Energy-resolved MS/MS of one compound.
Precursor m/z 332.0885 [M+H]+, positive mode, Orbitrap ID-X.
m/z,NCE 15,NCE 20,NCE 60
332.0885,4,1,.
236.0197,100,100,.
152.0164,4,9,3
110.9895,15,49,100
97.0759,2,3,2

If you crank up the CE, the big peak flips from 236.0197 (C11H10NOS2+) to 110.9895 (C5H3OS+).
Formula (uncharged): C16H17N3OS2. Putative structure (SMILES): c1ccc(C(=O)NCC(c2cccs2)n2nc(C)cc2C)s1.
